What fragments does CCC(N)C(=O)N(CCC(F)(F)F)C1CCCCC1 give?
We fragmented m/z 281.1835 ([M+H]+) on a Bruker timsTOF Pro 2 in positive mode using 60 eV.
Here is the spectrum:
Product m/z	Intensity	annotation
132.0580	0.025
115.0516	0.023
114.0528	1.000	C3H7F3N+
83.0858	0.389	C6H11+
77.0198	0.158	C3H3F2+
Ion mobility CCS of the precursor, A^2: 164.1
